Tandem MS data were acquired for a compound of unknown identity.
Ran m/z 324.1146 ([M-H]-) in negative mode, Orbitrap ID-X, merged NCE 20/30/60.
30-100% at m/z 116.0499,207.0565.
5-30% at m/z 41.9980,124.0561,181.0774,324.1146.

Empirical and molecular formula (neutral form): C18H16FN3O2. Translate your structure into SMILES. Cc1ccc(NC(=O)CNC(=O)c2c[nH]c3ccccc23)cc1F. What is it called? N-(3-fluoro-4-methylphenyl)-2-[(1H-indol-3-yl)formamido]acetamide.
